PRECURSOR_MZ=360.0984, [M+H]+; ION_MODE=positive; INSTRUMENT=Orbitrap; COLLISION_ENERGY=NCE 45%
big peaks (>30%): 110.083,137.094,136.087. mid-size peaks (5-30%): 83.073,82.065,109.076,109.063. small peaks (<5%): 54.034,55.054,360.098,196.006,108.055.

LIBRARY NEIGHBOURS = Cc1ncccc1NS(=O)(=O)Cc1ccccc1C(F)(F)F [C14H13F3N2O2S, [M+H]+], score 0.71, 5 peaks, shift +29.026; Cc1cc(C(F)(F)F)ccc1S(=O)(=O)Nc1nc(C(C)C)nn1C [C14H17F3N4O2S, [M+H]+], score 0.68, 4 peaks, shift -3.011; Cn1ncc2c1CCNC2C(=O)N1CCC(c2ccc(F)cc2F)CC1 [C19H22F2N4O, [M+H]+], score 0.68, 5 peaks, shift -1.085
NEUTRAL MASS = 359.0915
FORMULA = C15H16F3N3O2S
SMILES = O=S(=O)(Nc1cnn2c1CCCC2)c1ccc(CC(F)(F)F)cc1
